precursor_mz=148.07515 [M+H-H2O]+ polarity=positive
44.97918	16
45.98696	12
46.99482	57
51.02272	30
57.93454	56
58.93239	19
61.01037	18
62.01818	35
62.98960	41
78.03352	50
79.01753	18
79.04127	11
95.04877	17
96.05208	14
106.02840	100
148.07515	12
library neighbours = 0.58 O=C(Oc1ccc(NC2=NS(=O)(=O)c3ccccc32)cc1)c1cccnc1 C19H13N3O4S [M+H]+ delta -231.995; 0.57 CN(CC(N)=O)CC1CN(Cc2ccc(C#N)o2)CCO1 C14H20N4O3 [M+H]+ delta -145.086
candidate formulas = C4H12ClN5 (+1.9 ppm), C9H11NO2 (-3.3 ppm)
formula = C9H11NO2
fragments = 106.02840 C6H4NO+; 79.04127 C5H5N+; 78.03352 C5H4N+
groups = carboxylic acid
smiles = O=C(O)c1cc2n(c1)CCCC2
instrument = Orbitrap ID-X
collision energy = NCE 60
